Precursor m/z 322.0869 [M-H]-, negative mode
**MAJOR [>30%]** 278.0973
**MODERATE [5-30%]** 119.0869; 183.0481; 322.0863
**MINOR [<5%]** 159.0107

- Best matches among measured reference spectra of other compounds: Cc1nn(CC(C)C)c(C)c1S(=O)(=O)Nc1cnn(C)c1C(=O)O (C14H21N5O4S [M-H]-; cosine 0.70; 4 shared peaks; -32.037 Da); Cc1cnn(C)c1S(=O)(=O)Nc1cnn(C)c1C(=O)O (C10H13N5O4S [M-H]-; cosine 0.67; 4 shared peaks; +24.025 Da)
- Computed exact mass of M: 323.0940
- Which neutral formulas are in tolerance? C14H17N3O4S (+0.6 ppm), C7H14F5N7S (-3.0 ppm), C13H20F2NO2PS (+6.6 ppm), C18H9N7 (+6.9 ppm), C10H10F5N7 (+7.4 ppm); 65 CHNOPSFCl formulas within 10 ppm
- Which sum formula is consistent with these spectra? C14H17N3O4S
- Which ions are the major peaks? 278.0973 C13H16N3O2S-, 183.0481 C9H11O2S-, 119.0869 C9H11-
- Structure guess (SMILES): Cc1cc(C)c(S(=O)(=O)Nc2cnn(C)c2C(=O)O)c(C)c1
- MS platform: Bruker timsTOF Pro 2
- Collision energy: stepped 20/40/60 eV
- CCS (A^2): 169.5
